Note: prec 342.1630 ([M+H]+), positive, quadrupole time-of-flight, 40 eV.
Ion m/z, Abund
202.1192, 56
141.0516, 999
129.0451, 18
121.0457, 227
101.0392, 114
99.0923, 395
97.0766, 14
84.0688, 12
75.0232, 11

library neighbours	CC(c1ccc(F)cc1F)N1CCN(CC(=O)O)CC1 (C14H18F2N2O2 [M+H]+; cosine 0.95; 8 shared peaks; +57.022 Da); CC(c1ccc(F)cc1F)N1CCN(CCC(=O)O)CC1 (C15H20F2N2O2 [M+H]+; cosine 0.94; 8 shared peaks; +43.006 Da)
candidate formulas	C16H21F2N3O3 (+1.8 ppm), C14H23F4N3S (+2.5 ppm), C12H20FN9S (+3.2 ppm), C11H19F4N7O (-8.8 ppm), C12H17F2N9O (+9.7 ppm); 44 CHNOPSFCl formulas within 10 ppm
formula	C16H21F2N3O3
fragments	202.1192 C8H16N3O3+; 141.0516 C8H7F2+; 99.0923 C5H11N2+
rdbe	7
smiles	c1cc(F)cc(F)c1C(C)N1CCN(CC(=O)NCC(=O)O)CC1
